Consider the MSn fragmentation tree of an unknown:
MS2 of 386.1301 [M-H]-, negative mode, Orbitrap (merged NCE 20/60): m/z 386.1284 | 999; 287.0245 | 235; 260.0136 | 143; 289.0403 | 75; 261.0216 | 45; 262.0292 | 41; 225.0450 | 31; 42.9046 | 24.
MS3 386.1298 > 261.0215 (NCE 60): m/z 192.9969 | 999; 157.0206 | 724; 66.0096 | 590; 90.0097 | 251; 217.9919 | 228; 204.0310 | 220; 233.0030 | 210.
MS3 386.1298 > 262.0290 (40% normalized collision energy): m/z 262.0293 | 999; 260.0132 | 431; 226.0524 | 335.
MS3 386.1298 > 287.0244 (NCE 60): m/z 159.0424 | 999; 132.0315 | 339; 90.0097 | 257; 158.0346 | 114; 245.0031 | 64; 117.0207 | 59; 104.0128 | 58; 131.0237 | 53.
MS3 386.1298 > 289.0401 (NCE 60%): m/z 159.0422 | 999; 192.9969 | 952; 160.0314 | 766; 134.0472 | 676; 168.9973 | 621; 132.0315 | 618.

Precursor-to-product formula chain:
C18H18ClFN7- -(C6H13N)-> C12H5ClFN6-
C18H18ClFN7- -(C6H11N)-> C12H7ClFN6-
formula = C18H19ClFN7
class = Aniline and substituted anilines
smiles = CN1CCC(Nc2ncc3ncnc(Nc4ccc(F)c(Cl)c4)c3n2)CC1
name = Falnidamol
